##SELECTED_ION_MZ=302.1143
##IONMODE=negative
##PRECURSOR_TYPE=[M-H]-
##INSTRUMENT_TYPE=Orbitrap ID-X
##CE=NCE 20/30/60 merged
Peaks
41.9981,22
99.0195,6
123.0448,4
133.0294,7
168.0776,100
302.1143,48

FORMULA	C15H17N3O4
GROUPS	amide; imide; phenol; urea; benzene ring; piperidine
SMILES	O=C1NC(=O)C2(CCCN(C(=O)Cc3ccc(O)cc3)C2)N1
